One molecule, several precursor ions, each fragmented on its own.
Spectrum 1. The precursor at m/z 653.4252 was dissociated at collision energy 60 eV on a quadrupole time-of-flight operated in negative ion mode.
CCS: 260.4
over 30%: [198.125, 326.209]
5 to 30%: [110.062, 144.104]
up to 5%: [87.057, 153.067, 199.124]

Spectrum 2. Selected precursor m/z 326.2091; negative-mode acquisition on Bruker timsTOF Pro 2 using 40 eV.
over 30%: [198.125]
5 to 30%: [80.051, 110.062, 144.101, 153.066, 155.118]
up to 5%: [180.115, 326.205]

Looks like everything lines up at 327.2162 from 653.4252 as [2M-H]-, 327.2164 from 326.2091 as [M-H]- neutral.
1. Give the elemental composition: C16H29N3O4
2. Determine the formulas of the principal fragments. from the [M-H]- precursor, 198.125 C9H16N3O2-, 155.118 C8H15N2O-, 153.066 C7H9N2O2-, 144.101 C7H14NO2-, 80.051 C5H6N-
3. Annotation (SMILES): CCC(CC)(CC(=O)O)NC(=O)C1CCN(C(=O)N(C)C)CC1
